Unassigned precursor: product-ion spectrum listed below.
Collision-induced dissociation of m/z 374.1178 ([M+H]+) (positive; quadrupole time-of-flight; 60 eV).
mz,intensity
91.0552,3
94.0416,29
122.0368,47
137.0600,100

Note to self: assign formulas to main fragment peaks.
137.0600 C8H9O2+
m/z 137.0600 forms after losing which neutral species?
C10H11N3O2S
Which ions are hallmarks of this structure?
91.0552 = benzyl/tropylium
Which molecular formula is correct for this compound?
C18H19N3O4S
Which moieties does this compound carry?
phenol; methoxy; tertiary amine; benzene ring; morpholine; thiophene
SMILES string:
COc1ccc(CN2CCOCC2c2nc(-c3cccs3)no2)cc1O
Molecule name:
2-methoxy-5-({3-[3-(thiophen-2-yl)-1,2,4-oxadiazol-5-yl]morpholin-4-yl}methyl)phenol
